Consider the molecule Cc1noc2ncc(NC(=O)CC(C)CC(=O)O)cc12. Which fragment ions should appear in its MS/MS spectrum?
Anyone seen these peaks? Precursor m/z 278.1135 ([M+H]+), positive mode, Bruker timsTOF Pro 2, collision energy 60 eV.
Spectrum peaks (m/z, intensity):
strong (>30%): 80.014 [C4H2NO+] 81.045 92.014 93.045 [C5H5N2+] 95.061 109.041 120.056 [C6H6N3+] 121.040 [C6H5N2O+] 148.052 [C7H6N3O+] 150.068 [C7H8N3O+]
medium (5-30%): 78.035 [C5H4N+] 79.030 79.042 [C5H5N+] 80.037 82.029 [C4H4NO+] 105.045 [C6H5N2+] 107.025 107.049 122.072 [C6H8N3+] 133.040 [C7H5N2O+]
CCS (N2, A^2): 164.8
